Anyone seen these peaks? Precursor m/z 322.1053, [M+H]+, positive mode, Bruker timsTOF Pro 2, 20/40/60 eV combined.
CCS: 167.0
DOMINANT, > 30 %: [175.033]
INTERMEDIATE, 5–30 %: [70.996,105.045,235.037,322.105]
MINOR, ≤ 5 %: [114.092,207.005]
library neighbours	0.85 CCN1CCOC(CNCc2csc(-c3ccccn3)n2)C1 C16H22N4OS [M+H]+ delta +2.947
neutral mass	321.0970
candidate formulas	C12H20NO7P (+0.9 ppm), C15H19N3OS2 (+3.3 ppm), C7H15F4N7OS (-4.6 ppm), C20H13F2NO (+4.7 ppm), C11H19ClF3NO4 (+8.0 ppm); 63 CHNOPSFCl formulas within 10 ppm
formula	C15H19N3OS2
fragments	235.037 C11H11N2S2+, 175.033 C9H7N2S+, 70.996 C3H3S+
rdbe	8
groups	tertiary amine; thioether; pyridine; morpholine; thiazole
smiles	c1ccc(-c2nc(CSCCN3CCOCC3)cs2)nc1
